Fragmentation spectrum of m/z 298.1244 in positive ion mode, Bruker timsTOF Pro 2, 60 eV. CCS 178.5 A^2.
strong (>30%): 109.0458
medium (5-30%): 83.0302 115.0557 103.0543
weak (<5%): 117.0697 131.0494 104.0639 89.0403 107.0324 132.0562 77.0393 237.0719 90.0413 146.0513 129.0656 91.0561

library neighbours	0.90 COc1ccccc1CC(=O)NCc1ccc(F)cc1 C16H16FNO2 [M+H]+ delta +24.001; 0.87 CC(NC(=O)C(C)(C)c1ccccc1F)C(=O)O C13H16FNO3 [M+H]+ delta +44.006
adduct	[M+H-NH3]+
formula	C18H19FN2O2
groups	amide, methoxy, primary amine, benzene ring, aryl fluoride
smiles	COc1cccc2c1CCC2(N)C(=O)NCc1cccc(F)c1
